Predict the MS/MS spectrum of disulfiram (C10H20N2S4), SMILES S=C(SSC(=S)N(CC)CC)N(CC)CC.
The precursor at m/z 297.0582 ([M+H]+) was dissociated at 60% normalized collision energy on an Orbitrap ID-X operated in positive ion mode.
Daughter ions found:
+++ (>30%): 59.990; 88.021 [C3H6NS+]
++ (5-30%): 44.049 [C2H6N+]; 72.080 [C4H10N+]; 116.052 [C5H10NS+]
+ (<5%): 61.010; 148.024 [C5H10NS2+]
